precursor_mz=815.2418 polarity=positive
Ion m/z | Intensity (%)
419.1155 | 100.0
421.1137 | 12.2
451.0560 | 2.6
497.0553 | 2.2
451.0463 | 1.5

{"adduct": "[2M+Na]+", "formula": "C20H20N4O3S", "precursor_ion": "C40H40N8NaO6S2+", "instrument": "Bruker timsTOF Pro 2", "collision_energy": "stepped 20/40/60 eV", "ccs": "269.8"}
